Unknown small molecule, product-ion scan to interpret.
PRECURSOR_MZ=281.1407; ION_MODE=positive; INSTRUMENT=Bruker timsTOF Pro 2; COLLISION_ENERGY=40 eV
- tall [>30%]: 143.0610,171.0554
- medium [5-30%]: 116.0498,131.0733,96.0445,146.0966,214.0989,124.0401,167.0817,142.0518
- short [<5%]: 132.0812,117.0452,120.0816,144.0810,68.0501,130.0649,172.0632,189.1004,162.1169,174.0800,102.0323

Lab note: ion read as [M+H]+, so M = 281.1407 - 1.0073 = 280.1334 Da.
The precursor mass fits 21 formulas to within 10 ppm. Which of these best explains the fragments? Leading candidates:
C8H18ClFN8 +2.6 ppm, 85%
C16H16N4O +3.6 ppm, 94%
C9H13FN10 +9.1 ppm, 90%
Fragment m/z 214.0989 (C12H12N3O+) is derivable from C16H16N4O only; C9H13FN10 lacks the atoms for it.
C16H16N4O is favoured by the fragmentation data (+3.6 ppm; RDBE 11).
Which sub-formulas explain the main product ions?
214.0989 C12H12N3O+, loss of C4H5N
171.0554 C10H7N2O+, loss of C6H10N2
143.0610 C9H7N2+, loss of C7H10N2O
131.0733 C9H9N+, loss of C7H8N3O
116.0498 C8H6N+, loss of C8H11N3O
Assigned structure O=C(NCCn1cccc1)c1cccc(-n2cccn2)c1; molecular formula C16H16N4O.
